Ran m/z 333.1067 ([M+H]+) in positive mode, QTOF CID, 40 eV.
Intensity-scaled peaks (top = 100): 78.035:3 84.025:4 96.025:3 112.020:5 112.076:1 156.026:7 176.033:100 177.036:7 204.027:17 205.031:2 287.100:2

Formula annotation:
C14H15F3N2O4
Structure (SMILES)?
O=C(O)C1CCN(C(=O)c2ncccc2OCC(F)(F)F)CC1
